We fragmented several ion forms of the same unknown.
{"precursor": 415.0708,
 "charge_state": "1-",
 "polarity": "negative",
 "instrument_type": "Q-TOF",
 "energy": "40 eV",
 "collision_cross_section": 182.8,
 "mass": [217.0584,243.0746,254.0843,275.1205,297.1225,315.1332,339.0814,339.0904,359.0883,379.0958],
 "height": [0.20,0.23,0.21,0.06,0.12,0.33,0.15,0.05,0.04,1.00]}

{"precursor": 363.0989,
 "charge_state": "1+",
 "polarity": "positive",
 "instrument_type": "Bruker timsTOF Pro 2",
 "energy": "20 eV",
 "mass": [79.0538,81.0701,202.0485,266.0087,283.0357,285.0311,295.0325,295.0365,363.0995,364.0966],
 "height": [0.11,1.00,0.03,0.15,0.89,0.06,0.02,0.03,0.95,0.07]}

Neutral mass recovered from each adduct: 380.1014 from 415.0708 as [M+Cl]-, 380.1022 from 363.0989 as [M+H-H2O]+.
formula: C15H19F3N2O4S
fragments: from the [M+H-H2O]+ precursor, 285.0311 C12H8F3N2OS+; 283.0357 C9H10F3N2O3S+; 202.0485 C9H7F3NO+; 81.0701 C6H9+; 79.0538 C6H7+
smiles: O=C(NCC(F)(F)F)c1ccc(S(=O)(=O)NC2CCC(O)CC2)cc1
